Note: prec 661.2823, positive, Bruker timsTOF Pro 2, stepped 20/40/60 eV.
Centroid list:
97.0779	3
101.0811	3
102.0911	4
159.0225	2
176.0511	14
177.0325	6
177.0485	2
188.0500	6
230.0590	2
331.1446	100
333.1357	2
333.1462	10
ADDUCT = [2M+H]+
FORMULA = C13H22N4O4S
GROUPS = amide, sulfonamide, morpholine, imidazole
SMILES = Cc1nc(S(=O)(=O)NCCC(=O)N2CCOCC2C)cn1C
NAME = 1,2-dimethyl-N-[3-(3-methylmorpholin-4-yl)-3-oxopropyl]-1H-imidazole-4-sulfonamide
